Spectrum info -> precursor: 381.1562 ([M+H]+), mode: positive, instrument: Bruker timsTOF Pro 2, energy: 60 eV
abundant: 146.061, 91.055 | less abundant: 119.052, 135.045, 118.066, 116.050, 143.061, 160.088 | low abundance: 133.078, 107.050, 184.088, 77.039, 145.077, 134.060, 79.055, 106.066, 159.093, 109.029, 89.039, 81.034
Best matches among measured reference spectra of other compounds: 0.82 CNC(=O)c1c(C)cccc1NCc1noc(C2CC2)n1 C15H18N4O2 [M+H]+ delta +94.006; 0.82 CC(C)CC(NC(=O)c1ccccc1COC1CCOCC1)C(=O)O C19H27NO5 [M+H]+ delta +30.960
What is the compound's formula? C20H20N4O4
Are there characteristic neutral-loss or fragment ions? 77.039 = phenyl
In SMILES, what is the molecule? CNC(=O)c1cc(C)ccc1NCc1noc(C2COc3ccccc3O2)n1
Proposed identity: 2-({[5-(2,3-dihydro-1,4-benzodioxin-2-yl)-1,2,4-oxadiazol-3-yl]methyl}amino)-N,5-dimethylbenzamide
